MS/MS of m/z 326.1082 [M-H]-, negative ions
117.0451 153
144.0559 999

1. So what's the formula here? C16H17N5OS
2. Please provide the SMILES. O=C(NCCn1cc(-c2ccncc2)cn1)NCc1cccs1
3. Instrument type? Orbitrap ID-X
4. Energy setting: 60% (normalized)
